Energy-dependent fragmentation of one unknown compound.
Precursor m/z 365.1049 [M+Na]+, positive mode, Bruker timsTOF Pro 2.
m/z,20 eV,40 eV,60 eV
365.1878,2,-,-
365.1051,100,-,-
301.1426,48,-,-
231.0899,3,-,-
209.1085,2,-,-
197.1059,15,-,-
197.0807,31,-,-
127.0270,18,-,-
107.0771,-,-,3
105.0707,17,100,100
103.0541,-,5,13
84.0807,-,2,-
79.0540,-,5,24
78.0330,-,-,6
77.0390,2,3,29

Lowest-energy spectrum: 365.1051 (C17H18N4NaO2S+) on top. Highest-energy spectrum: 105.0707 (C8H9+) on top.
FRAGMENTS: 197.0807 C9H10N4Na+, 105.0707 C8H9+, 103.0541 C8H7+, 79.0540 C6H7+, 77.0390 C6H5+
FORMULA: C17H18N4O2S
SMILES: CCn1c(-c2ccccn2)nnc1S(=O)(=O)Cc1ccc(C)cc1
